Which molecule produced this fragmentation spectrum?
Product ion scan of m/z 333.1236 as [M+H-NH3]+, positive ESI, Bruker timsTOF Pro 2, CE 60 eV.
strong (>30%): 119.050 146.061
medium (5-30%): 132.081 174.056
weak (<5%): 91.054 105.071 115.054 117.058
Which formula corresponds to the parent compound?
C20H19N3O3
Annotation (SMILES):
c1c(C(=O)N2CCc3ccccc3C2C(N)=O)[nH]c2cc(OC)ccc12
